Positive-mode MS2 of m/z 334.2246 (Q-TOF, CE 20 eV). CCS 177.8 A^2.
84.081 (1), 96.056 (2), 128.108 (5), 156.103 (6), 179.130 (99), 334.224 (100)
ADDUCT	[M+H]+
CANDIDATE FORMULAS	C17H27N5O2 (+2.5 ppm), C12H25F2N9 (-8.3 ppm), C14H28F5N3 (-9.0 ppm); 13 CHNOPSFCl formulas within 10 ppm
FORMULA	C17H27N5O2
FRAGMENTS	179.130 C9H15N4+, 156.103 C8H14NO2+, 128.108 C7H14NO+
SMILES	CC(NC(=O)C(C)(C)C)C(=O)N1CCC(Nc2cccnn2)CC1
NAME	2,2-dimethyl-N-(1-oxo-1-{4-[(pyridazin-3-yl)amino]piperidin-1-yl}propan-2-yl)propanamide
